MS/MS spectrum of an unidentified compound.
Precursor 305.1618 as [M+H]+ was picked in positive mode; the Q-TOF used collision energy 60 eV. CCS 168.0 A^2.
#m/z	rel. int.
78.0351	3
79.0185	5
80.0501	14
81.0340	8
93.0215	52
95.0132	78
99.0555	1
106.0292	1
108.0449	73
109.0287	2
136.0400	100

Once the [M+H]+ adduct is accounted for, M = 305.1618 - 1.0073 = 304.1545 Da.
22 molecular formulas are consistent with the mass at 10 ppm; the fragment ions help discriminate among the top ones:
C12H21FN4O4 -0.5 ppm, 100%
C15H20N4O3 +3.2 ppm, 100%
C10H21ClN8O +6.0 ppm, 100%
Rather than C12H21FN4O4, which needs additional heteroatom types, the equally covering C15H20N4O3 is selected (+3.2 ppm, RDBE 8).
Explaining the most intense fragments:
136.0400 C7H6NO2+, loss of C8H15N3O
108.0449 C6H6NO+, loss of C9H15N3O2
81.0340 C5H5O+, loss of C10H16N4O2
80.0501 C5H6N+, loss of C10H15N3O3
79.0185 C5H3O+, loss of C10H18N4O2
Proposed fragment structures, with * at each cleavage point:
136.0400 *C(=O)c1ccc(OC)nc1
108.0449 *c1ccc(OC)nc1
Conclusion: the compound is COc1ccc(C(=O)N2CCCC(N3CCNC3=O)C2)cn1, formula C15H20N4O3.
